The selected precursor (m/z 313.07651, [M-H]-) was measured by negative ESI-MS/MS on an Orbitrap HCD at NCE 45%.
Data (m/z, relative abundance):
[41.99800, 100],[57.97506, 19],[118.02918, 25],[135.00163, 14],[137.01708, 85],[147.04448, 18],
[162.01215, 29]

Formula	C15H14N4O2S
Smiles	COc1cccc(C=NNC(=O)c2c(C)nc3sccn23)c1
